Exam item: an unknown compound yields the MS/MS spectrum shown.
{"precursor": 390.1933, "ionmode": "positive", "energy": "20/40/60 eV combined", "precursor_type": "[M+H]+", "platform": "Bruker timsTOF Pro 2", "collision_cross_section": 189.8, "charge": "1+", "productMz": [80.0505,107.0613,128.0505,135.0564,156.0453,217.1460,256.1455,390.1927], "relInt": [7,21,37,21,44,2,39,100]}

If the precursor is [M+H]+, then M = 390.1933 - 1.0073 = 389.1860 Da.
Mass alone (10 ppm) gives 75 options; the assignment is C22H23N5O2, error +2.2 ppm, RDBE 14.
Top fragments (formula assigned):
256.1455 C15H18N3O+, loss of C7H6N2O
156.0453 C10H6NO+, loss of C12H18N4O
135.0564 C7H7N2O+, loss of C15H17N3O
128.0505 C9H6N+, loss of C13H18N4O2
107.0613 C6H7N2+, loss of C16H17N3O2
80.0505 C5H6N+, loss of C17H18N4O2
Which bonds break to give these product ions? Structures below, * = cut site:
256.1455 *NC1CCN(C(=O)c2cncc3ccccc23)C1C
156.0453 *C(=O)c1cncc2ccccc12
135.0564 *C(=O)C1CC1c1c[nH]cn1
128.0505 *c1cncc2ccccc12
ID: CC1C(NC(=O)C2CC2c2c[nH]cn2)CCN1C(=O)c1cncc2ccccc12  FORMULA: C22H23N5O2
